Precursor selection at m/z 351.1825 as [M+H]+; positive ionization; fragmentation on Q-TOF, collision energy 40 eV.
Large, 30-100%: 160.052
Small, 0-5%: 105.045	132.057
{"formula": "C20H22N4O2", "smiles": "C(=O)(c1cnn2ccc(C)nc12)N1CCC(c2ccccc2)C(CO)C1", "name": "rac-[(3R,4R)-1-{5-methylpyrazolo[1,5-a]pyrimidine-3-carbonyl}-4-phenylpiperidin-3-yl]methanol"}
